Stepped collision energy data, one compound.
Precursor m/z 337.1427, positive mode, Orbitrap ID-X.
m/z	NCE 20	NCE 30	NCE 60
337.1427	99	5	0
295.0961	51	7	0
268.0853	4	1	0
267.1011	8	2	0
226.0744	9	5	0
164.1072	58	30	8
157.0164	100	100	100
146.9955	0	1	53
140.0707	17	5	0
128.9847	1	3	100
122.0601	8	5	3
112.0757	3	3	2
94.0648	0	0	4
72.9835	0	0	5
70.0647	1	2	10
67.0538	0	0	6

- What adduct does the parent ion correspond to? [M+H]+
- Empirical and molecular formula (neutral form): C16H21ClN4O2
- Translate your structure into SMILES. CCn1ncc(Cl)c1C(=O)N1CCCC1c1cc(C(C)C)no1
- Name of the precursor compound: 5-[1-(4-CHLORO-1-ETHYL-1H-PYRAZOLE-5-CARBONYL)PYRROLIDIN-2-YL]-3-(PROPAN-2-YL)-1,2-OXAZOLE
